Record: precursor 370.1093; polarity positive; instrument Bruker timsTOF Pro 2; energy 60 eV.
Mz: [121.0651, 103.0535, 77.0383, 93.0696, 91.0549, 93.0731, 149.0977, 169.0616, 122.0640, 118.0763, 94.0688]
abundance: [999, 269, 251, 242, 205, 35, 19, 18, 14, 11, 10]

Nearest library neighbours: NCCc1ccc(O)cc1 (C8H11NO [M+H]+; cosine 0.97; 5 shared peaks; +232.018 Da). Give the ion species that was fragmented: [M+Na]+. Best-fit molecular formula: C18H21NO4S. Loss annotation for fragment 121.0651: C10H12NNaO3S. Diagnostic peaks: 91.0549 = benzyl/tropylium, 77.0383 = phenyl. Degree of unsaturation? 9. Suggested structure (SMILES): CCOc1ccc(C(C)NC(=O)c2ccccc2S(C)(=O)=O)cc1.
